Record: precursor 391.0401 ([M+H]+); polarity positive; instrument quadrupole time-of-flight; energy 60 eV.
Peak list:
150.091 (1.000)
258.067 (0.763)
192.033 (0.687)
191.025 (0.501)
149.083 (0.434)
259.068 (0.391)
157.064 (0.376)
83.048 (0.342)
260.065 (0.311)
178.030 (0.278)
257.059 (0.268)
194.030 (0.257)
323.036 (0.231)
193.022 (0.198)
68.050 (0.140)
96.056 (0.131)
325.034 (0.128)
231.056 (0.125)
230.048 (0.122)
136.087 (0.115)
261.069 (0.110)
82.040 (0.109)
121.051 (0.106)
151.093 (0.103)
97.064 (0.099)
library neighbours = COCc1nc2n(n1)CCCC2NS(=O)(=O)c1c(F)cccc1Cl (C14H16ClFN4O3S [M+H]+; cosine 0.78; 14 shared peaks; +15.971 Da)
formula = C14H16Cl2N4O3S
fragments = 323.036 C13H12ClN4O2S+; 136.087 C7H10N3+; 121.051 C5H5N4+; 96.056 C4H6N3+; 82.040 C3H4N3+; 68.050 C4H6N+
rdbe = 8
smiles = COCc1nc2n(n1)CCCC2NS(=O)(=O)c1cc(Cl)ccc1Cl
